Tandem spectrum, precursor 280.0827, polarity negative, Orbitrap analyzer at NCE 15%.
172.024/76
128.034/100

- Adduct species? [M-H]-
- Monoisotopic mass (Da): 281.0899
- Assigned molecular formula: C13H15NO6
- Likely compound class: Amino acids, peptides, and analogues
- Substructures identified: carboxylic acid; carbamate; benzene ring
- Structure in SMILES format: O=C(O)CCC(NC(=O)OCc1ccccc1)C(=O)O
- What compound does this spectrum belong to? N-[(Benzyloxy)carbonyl]glutamic acid
